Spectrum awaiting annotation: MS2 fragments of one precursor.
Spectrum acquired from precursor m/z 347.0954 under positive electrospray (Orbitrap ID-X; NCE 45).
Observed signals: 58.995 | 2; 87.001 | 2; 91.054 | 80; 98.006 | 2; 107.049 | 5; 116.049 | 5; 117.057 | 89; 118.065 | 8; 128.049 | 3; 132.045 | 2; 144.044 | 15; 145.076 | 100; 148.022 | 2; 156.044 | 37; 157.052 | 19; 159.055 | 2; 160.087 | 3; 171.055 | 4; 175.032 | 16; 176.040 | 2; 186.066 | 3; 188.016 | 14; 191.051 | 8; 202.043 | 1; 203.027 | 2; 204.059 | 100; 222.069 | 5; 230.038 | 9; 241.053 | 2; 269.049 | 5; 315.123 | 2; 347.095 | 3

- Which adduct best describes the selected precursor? [M+H]+
- what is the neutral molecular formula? C19H14N4OS
- Connectivity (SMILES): c1ccc(Cc2nnc3n2N=C(c2cc4ccccc4o2)CS3)cc1
